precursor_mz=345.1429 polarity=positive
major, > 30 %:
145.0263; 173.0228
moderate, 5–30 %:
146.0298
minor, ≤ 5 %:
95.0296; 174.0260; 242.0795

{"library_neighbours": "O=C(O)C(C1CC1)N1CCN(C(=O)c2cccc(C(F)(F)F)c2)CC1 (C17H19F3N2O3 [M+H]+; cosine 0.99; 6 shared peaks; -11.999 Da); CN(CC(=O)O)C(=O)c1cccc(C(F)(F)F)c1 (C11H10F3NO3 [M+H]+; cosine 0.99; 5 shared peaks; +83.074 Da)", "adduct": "[M+H]+", "formula": "C16H19F3N2O3", "fragments": "145.0263 C7H4F3+", "name": "methyl 2-{4-[3-(trifluoromethyl)benzoyl]piperazin-1-yl}propanoate", "smiles": "COC(=O)C(C)N1CCN(C(=O)c2cccc(C(F)(F)F)c2)CC1", "instrument": "Bruker timsTOF Pro 2", "collision_energy": "60 eV", "ccs": "180.6"}
